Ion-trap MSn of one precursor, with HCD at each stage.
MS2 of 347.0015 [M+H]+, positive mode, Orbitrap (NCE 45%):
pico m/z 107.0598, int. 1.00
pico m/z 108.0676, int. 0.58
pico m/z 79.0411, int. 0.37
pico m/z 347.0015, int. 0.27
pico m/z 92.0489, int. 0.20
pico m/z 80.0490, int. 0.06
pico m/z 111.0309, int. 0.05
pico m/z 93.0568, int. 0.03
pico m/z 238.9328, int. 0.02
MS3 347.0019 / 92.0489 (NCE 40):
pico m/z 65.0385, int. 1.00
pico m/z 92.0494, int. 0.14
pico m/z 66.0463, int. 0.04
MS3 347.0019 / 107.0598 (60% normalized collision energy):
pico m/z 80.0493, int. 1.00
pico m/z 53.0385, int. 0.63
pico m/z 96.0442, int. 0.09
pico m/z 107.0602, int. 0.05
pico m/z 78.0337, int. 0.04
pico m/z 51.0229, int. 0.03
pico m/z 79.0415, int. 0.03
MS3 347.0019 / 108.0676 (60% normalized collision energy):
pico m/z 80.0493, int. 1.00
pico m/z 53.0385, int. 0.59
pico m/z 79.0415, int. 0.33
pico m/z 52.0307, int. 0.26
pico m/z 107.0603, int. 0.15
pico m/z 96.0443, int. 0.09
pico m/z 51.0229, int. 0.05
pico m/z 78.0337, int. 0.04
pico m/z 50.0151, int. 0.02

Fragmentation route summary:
C13H13Cl2N2O3S+, minus C7H7Cl2NO3S gives C6H6N+
C13H13Cl2N2O3S+, minus C7H6Cl2O3S gives C6H7N2+
C13H13Cl2N2O3S+, minus C7H5Cl2O3S gives C6H8N2+
1. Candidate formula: C13H12Cl2N2O3S
2. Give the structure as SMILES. COc1c(S(=O)(=O)NCc2cccnc2)ccc(Cl)c1Cl
